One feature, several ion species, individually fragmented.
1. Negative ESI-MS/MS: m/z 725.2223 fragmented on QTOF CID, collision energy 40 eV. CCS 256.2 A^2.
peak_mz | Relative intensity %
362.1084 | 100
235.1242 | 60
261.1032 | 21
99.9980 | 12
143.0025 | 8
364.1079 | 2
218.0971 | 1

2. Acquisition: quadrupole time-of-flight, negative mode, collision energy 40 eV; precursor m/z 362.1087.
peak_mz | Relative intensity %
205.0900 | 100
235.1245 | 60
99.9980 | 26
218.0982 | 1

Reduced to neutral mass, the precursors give 363.1148 from 725.2223 as [2M-H]-, 363.1160 from 362.1087 as [M-H]-.
formula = C19H17N5OS
fragments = from the [M-H]- precursor, 235.1245 C16H15N2-, 205.0900 C15H11N-, 99.9980 C2H2N3S-
smiles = c1nnc(NC(=O)NCC(c2ccccc2)c2c[nH]c3ccccc23)s1
